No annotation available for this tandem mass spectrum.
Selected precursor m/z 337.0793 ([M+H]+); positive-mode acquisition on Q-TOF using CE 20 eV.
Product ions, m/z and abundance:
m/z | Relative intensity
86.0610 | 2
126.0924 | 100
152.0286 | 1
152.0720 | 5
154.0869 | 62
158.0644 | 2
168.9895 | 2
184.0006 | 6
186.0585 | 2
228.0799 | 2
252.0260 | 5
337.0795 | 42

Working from [M+H]+: M = 337.0793 - 1.0073 = 336.0720 Da.
Elemental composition C14H16N4O2S2 (+1.7 ppm, RDBE 9), picked from 111 formulas within 10 ppm.
Sub-formulas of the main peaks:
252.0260 C10H10N3OS2+, loss of C4H7NO
184.0006 C6H6N3S2+, loss of C8H11NO2
154.0869 C8H12NO2+, loss of C6H5N3S2
152.0720 C8H10NO2+, loss of C6H7N3S2
126.0924 C7H12NO+, loss of C7H5N3OS2
Likely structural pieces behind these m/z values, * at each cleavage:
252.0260 *C(CC)C(=O)Nc1nc(-c2cccs2)ns1
184.0006 *Nc1nc(-c2cccs2)ns1
154.0869 *C(=O)C(CC)N1CCCC1=O
152.0720 *C(=O)C(CC)N1CCCC1=O
Annotated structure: 2-(2-oxopyrrolidin-1-yl)-N-[3-(thiophen-2-yl)-1,2,4-thiadiazol-5-yl]butanamide (C14H16N4O2S2), O=C1CCCN1C(CC)C(=O)Nc1nc(-c2cccs2)ns1
